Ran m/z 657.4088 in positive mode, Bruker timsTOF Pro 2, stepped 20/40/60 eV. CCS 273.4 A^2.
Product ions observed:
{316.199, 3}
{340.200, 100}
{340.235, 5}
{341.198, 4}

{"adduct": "[2M+Na]+", "neutral_mass": "317.2103", "formula": "C18H27N3O2", "fragments": "340.200 C18H27N3NaO2+"}
